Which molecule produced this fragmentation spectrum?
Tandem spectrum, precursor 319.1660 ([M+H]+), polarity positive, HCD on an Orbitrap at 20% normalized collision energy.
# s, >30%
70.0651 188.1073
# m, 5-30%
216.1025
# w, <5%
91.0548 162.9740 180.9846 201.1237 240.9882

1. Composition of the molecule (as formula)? C17H22N2O4
2. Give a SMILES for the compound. CCOC(=O)CNC(=O)C1CCCN1C(=O)Cc1ccccc1
3. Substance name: Noopept
